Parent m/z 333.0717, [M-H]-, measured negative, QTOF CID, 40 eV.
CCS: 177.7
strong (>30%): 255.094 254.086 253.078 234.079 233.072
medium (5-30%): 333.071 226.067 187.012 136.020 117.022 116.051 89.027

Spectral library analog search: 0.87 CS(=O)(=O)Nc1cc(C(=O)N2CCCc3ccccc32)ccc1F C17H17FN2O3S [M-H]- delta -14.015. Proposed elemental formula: C16H15FN2O3S. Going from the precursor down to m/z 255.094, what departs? CH2O2S. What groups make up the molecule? amide, aniline nitrogen, sulfonamide, benzene ring, aryl fluoride. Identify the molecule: N-[5-(2,3-dihydro-1H-indole-1-carbonyl)-2-fluorophenyl]methanesulfonamide. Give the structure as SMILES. CS(=O)(=O)Nc1cc(C(=O)N2CCc3ccccc32)ccc1F.
